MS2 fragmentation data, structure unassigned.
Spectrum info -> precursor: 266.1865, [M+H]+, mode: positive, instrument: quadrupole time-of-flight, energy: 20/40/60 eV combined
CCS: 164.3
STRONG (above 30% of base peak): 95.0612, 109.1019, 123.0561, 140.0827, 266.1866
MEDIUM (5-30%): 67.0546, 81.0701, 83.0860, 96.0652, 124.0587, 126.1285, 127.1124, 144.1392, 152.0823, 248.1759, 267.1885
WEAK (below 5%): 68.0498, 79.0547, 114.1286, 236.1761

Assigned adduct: [M+H]+. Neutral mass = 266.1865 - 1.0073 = 265.1792 Da.
Tolerance 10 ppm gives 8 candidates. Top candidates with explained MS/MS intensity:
C14H23N3O2 +0.7 ppm, 91%
C11H24FN3O3 -3.6 ppm, 15%
C9H24ClN7 +4.0 ppm, 28%
C12H28NO3P -5.5 ppm, 15%
C12H22F3N3 +10.0 ppm, 27%
Second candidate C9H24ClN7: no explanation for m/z 140.0827. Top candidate C14H23N3O2: C6H10N3O+.
On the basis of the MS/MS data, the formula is C14H23N3O2 (+0.7 ppm; 5 rings and double bonds).
Key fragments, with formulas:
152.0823 C7H10N3O+, loss of C7H14O
144.1392 C8H18NO+, loss of C6H6N2O
140.0827 C6H10N3O+, loss of C8H14O
127.1124 C8H15O+, loss of C6H9N3O
126.1285 C8H16N+, loss of C6H8N2O2
123.0561 C6H7N2O+, loss of C8H17NO
109.1019 C8H13+, loss of C6H11N3O2
95.0612 C5H7N2+, loss of C9H17NO2
67.0546 C5H7+, loss of C9H17N3O2
Fragments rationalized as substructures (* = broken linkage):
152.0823 *CNC(=O)Cc1cnn(C)c1
144.1392 *NCC1CCOC1C(C)C
140.0827 *NC(=O)Cc1cnn(C)c1
127.1124 *CC1CCOC1C(C)C
Output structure CC(C)C1OCCC1CNC(=O)Cc1cnn(C)c1, formula C14H23N3O2.
